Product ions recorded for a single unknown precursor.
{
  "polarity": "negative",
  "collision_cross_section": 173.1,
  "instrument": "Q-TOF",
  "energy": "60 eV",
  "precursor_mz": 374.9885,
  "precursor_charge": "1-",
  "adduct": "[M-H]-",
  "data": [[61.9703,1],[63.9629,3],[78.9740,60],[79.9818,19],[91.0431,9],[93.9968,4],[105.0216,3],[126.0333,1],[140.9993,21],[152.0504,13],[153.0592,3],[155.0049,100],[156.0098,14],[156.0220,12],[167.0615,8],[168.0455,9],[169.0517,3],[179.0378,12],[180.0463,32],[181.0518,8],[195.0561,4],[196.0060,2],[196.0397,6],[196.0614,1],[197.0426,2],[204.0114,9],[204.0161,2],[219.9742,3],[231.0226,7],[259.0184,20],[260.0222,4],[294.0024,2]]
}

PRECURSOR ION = C13H12ClN2O5S2-
FORMULA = C13H13ClN2O5S2
SMILES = COc1ccc(Cl)c(NS(=O)(=O)c2cccc(S(N)(=O)=O)c2)c1
